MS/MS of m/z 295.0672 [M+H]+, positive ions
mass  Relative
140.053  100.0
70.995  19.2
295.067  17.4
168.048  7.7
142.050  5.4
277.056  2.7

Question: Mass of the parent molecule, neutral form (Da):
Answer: 294.0594
Question: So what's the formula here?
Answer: C14H15ClN2OS
Question: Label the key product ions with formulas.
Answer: 168.048 C8H10NOS+, 140.053 C7H10NS+
Question: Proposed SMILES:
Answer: CC(C)c1nc(CC(=O)Nc2cccc(Cl)c2)cs1
Question: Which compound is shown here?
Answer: N-(3-chlorophenyl)-2-[2-(propan-2-yl)-1,3-thiazol-4-yl]acetamide
Question: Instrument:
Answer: Bruker timsTOF Pro 2
Question: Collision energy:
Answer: stepped 20/40/60 eV
Question: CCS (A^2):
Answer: 171.2
